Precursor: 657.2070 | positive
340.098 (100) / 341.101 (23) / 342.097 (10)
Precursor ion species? [2M+Na]+
What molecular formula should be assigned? C17H19NO3S
Instrument: Bruker timsTOF Pro 2
Energy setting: stepped 20/40/60 eV
Collision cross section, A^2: 246.8
